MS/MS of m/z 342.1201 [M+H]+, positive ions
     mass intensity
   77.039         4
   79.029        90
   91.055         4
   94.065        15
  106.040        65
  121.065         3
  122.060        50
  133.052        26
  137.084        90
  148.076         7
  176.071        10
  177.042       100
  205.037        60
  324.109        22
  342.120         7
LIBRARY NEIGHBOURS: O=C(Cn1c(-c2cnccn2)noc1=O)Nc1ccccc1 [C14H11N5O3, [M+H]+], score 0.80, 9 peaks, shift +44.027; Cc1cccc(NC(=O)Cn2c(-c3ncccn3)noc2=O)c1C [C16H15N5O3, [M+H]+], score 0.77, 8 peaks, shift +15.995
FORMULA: C16H15N5O4
FRAGMENTS: 205.037 C8H5N4O3+, 177.042 C7H5N4O2+, 133.052 C6H5N4+, 122.060 C7H8NO+, 79.029 C4H3N2+
SMILES: O=c1onc(-c2cnccn2)n1CC(=O)Nc1cc(C)ccc1OC
INSTRUMENT: Bruker timsTOF Pro 2
COLLISION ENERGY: 20/40/60 eV combined
CCS: 179.2
